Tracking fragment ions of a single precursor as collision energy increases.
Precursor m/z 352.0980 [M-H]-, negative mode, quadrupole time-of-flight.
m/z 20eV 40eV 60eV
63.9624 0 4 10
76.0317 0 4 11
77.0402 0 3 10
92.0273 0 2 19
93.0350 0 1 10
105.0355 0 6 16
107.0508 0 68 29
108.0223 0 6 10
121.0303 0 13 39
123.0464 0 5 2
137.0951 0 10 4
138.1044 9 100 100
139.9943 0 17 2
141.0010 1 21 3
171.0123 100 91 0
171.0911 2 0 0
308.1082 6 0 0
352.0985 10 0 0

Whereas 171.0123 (C7H7O3S-) is the most intense fragment under gentle conditions, 138.1044 (C7H12N3-) prevails under harsh ones.
Question: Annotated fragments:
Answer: 171.0123 C7H7O3S-, 141.0010 C6H5O2S-, 139.9943 C4H2N3OS-, 138.1044 C7H12N3-, 121.0303 C7H5O2-, 107.0508 C7H7O-, 105.0355 C7H5O-, 76.0317 C6H4-
Question: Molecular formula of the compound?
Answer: C15H19N3O5S
Question: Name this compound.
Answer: 5-[(3-butyl-1H-pyrazol-5-yl)sulfamoyl]-2-methoxybenzoic acid
Question: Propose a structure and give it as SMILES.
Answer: CCCCc1cc(NS(=O)(=O)c2ccc(OC)c(C(=O)O)c2)[nH]n1
